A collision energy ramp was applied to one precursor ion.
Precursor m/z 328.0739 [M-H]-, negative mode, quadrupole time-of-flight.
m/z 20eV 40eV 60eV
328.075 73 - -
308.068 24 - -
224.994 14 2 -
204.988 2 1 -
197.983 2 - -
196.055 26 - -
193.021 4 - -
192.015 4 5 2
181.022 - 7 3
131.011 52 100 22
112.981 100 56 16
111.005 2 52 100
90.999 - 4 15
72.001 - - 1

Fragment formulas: 308.068 C14H12F2N3OS-; 196.055 C8H10N3OS-; 131.011 C6H2F3-; 111.005 C6HF2-; 90.999 C6F-. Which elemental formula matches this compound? C14H14F3N3OS. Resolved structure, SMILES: CC(C)(C)c1nnc(CNC(=O)c2ccc(F)c(F)c2F)s1.
